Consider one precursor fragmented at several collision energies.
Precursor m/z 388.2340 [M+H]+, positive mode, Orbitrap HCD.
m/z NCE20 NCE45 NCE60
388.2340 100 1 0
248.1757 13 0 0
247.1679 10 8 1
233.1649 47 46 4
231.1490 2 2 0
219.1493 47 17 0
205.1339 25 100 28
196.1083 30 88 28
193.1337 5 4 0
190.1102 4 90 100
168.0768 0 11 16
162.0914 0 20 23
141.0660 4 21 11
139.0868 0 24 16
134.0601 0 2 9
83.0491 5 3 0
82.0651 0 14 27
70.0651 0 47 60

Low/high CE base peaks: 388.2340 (C20H30N5O3+) / 190.1102 (C11H14N2O+).
1. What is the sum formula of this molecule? C20H29N5O3
2. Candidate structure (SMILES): COc1ccccc1N1CCN(CCCNc2cc(=O)n(C)c(=O)n2C)CC1
3. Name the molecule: urapidil
